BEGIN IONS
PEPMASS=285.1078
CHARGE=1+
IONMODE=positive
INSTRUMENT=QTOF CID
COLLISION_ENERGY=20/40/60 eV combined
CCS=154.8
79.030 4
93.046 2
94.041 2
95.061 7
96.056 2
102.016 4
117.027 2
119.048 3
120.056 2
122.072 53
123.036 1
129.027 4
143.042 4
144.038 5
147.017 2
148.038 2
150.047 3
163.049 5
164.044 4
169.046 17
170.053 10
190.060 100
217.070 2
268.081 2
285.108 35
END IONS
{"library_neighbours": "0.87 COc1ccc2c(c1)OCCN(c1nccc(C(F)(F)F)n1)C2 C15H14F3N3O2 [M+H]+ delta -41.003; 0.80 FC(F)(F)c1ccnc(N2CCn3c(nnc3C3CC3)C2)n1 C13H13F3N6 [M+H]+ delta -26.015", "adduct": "[M+H]+", "formula": "C11H11F3N6", "precursor_ion": "C11H12F3N6+", "rdbe": "8", "groups": "pyrimidine; trifluoromethyl", "smiles": "FC(F)(F)c1ccnc(NCCNc2cnccn2)n1", "name": "N1-(pyrazin-2-yl)-N2-[4-(trifluoromethyl)pyrimidin-2-yl]ethane-1,2-diamine"}
